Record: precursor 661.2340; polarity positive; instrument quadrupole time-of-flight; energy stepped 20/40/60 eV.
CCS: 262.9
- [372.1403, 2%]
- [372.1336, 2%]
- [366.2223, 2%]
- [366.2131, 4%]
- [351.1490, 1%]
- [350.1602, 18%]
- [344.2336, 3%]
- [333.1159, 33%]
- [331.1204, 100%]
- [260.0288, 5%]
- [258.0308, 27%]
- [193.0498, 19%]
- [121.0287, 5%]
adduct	[2M+H]+
formula	C18H19ClN2O2
fragments	331.1204 C18H20ClN2O2+; 258.0308 C14H9ClNO2+
smiles	CCN(CC)C(=O)c1ccc(NC(=O)c2ccc(Cl)cc2)cc1
name	4-(4-chlorobenzamido)-N,N-diethylbenzamide
